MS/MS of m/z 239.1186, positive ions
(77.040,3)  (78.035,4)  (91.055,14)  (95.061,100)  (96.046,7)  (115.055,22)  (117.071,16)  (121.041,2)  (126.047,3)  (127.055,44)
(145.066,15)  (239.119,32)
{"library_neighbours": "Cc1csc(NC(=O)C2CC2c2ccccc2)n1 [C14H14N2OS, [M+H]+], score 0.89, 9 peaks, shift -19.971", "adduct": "[M+H]+", "formula": "C15H14N2O", "precursor_ion": "C15H15N2O+", "diagnostic_ions": "91.055 = benzyl/tropylium, 77.040 = phenyl", "groups": "amide; benzene ring; pyridine", "smiles": "c1cc(NC(=O)C2CC2c2ccccc2)ccn1", "instrument": "Bruker timsTOF Pro 2", "collision_energy": "20/40/60 eV combined", "ccs": "164.7"}
